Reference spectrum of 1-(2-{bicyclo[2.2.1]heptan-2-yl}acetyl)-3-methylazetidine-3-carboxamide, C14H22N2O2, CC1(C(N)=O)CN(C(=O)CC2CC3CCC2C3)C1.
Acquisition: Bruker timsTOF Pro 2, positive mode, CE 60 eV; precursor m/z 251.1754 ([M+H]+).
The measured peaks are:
65.039 (15, C5H5+), 67.054 (100, C5H7+), 69.034 (17, C4H5O+), 70.065 (16, C4H8N+), 77.038 (10), 79.055 (22, C6H7+), 81.070 (21, C6H9+), 86.060 (19, C4H8NO+), 91.055 (9, C7H7+), 93.070 (10, C7H9+), 95.086 (63, C7H11+), 107.086 (3, C8H11+), 109.101 (19, C8H13+), 115.087 (4, C5H11N2O+)
